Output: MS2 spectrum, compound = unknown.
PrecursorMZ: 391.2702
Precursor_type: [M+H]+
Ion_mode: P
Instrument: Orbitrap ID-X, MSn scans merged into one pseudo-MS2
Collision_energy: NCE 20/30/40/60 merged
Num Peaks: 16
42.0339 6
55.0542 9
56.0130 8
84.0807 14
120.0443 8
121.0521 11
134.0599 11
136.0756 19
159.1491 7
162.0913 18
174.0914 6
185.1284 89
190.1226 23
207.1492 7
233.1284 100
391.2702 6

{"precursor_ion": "C21H35N4O3+", "fragments": "233.1284 C13H17N2O2+; 190.1226 C12H16NO+; 185.1284 C9H17N2O2+; 162.0913 C10H12NO+; 136.0756 C8H10NO+; 134.0599 C8H8NO+; 121.0521 C7H7NO+; 84.0807 C5H10N+", "formula": "C21H34N4O3", "groups": "methoxy, tertiary amine, aniline nitrogen, urea, benzene ring, piperidine, morpholine", "smiles": "COc1ccccc1N1CCC(NC(=O)NCCN2CCOC(C)(C)C2)CC1"}
